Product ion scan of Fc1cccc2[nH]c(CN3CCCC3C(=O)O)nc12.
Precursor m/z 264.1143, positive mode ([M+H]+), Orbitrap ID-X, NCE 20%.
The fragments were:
| m/z | rel. int. | ion |
|---|---|---|
| 128.0706 | 100 | C6H10NO2+ |
| 264.1143 | 72 | C13H15FN3O2+ |
| 218.1090 | 71 | C12H13FN3+ |
| 116.0706 | 17 | C5H10NO2+ |
| 149.0512 | 5 | C8H6FN2+ |
| 100.0757 | 5 | C5H10NO+ |
| 70.0651 | 5 | C4H8N+ |
| 137.0511 | 3 | C7H6FN2+ |
